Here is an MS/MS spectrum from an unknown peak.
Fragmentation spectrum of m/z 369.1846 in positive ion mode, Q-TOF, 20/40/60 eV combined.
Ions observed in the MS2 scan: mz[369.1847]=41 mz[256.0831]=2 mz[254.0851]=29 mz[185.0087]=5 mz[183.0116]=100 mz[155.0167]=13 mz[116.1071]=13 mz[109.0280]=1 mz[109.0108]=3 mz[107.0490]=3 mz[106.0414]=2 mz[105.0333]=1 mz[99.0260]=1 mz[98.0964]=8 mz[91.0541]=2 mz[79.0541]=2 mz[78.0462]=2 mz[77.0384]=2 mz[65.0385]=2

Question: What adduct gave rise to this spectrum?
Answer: [M+H]+
Question: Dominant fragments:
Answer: 254.0851 C12H16NO3S+; 183.0116 C8H7O3S+; 155.0167 C7H7O2S+; 116.1071 C6H14NO+; 98.0964 C6H12N+
Question: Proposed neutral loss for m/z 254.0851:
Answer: C6H13NO
Question: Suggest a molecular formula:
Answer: C18H28N2O4S
Question: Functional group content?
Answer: amide; tertiary amine; benzene ring; morpholine
Question: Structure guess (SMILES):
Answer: CC1CN(C(C)(C)CNC(=O)c2cccc(S(C)(=O)=O)c2)CC(C)O1
